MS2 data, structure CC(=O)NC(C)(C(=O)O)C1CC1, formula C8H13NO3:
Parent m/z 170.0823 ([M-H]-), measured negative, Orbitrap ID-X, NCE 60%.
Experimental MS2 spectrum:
**SHORT, 0-5%** 69.0341,128.0712
**MEDIUM, 5-30%** 41.0029,57.0341
**TALL, 30-100%** 41.9981,58.0294
